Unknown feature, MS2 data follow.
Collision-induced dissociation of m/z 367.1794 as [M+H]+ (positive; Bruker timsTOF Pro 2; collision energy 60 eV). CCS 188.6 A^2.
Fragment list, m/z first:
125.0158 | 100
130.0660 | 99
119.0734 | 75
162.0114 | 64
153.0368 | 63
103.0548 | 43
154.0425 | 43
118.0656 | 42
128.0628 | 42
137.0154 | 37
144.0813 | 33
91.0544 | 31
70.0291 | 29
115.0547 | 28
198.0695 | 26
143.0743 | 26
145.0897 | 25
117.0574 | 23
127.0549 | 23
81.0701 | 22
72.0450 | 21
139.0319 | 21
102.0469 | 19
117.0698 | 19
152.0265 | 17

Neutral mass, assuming [M+H]+: 367.1794 - 1.0073 = 366.1721 Da.
Accurate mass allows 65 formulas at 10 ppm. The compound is C19H27ClN2O3 (+3.0 ppm, 7 rings plus double bonds).
My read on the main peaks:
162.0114 C9H5ClN+, loss of C10H23NO3
153.0368 C8H8ClN+, loss of C11H20NO3
130.0660 C9H8N+, loss of C10H20ClNO3
125.0158 C7H6Cl+, loss of C12H22N2O3; chlorobenzyl
119.0734 C8H9N+, loss of C11H19ClNO3
Which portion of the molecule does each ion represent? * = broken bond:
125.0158 *C(*)c1cccc(Cl)c1
Identification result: 2-(3-chlorophenyl)-N-[(2,2-dimethyloxan-4-yl)methyl]morpholine-4-carboxamide (C19H27ClN2O3) with SMILES CC1(C)CC(CNC(=O)N2CCOC(c3cccc(Cl)c3)C2)CCO1.
